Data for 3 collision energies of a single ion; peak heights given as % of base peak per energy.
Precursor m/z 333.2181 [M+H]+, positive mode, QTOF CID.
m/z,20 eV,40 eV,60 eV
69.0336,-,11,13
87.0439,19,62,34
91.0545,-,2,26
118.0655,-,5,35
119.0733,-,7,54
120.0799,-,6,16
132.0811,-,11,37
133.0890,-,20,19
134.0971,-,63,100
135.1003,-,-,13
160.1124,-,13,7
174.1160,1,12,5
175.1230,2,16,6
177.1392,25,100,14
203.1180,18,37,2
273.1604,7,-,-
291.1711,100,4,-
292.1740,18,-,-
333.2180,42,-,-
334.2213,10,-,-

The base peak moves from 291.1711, C16H23N2O3+, at the lowest energy to 134.0971, C9H12N+, at the highest.
fragments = 291.1711 C16H23N2O3+, 203.1180 C12H15N2O+, 177.1392 C11H17N2+, 175.1230 C11H15N2+, 174.1160 C11H14N2+, 160.1124 C11H14N+, 134.0971 C9H12N+, 133.0890 C9H11N+
formula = C19H28N2O3
smiles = Cc1cccc(N2CCN(C(=O)C3(OC(C)C)CCOC3)CC2)c1
